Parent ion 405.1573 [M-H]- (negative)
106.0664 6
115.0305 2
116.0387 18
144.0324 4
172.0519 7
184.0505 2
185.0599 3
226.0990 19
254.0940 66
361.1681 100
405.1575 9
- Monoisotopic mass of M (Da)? 406.1641
- Formula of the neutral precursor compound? C22H22N4O4
- Which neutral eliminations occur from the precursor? CO2 (carbon dioxide) to 361.1681
- What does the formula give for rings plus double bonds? 14
- functional_groups: carboxylic acid, amide, benzene ring, piperidine, pyrazole
- Deduced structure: c1cccc(N(C)C(=O)C2CCN(C(=O)c3ccc4[nH]nc(C(=O)O)c4c3)CC2)c1
- Instrument: Bruker timsTOF Pro 2
- Energy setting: stepped 20/40/60 eV
- CCS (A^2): 196.5
